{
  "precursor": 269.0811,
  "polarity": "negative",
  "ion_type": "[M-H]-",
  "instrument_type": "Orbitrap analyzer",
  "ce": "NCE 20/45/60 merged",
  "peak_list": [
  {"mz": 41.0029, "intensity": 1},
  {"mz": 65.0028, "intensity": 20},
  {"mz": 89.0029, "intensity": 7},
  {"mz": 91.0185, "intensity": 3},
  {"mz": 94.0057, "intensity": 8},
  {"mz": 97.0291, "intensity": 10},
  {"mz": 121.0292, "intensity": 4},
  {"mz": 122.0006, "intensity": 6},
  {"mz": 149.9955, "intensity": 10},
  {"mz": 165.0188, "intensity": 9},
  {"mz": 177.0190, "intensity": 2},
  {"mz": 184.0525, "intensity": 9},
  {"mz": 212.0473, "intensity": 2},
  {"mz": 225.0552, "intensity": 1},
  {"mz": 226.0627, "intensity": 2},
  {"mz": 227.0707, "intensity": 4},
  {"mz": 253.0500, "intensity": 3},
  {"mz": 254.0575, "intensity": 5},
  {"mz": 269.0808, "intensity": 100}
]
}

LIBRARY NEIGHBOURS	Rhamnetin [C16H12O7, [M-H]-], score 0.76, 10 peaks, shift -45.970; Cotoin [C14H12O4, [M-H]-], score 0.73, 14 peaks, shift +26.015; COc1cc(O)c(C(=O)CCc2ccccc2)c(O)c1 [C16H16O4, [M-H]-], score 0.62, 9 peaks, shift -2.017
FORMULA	C16H14O4
NP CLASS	Shikimates and Phenylpropanoids / Flavonoids
SMILES	COc1cc(O)cc2c1C(=O)CC(c1ccccc1)O2
NAME	Alpinetin
REPORTED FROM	Boesenbergia rotunda, Alpinia mutica, Mikania micrantha and others
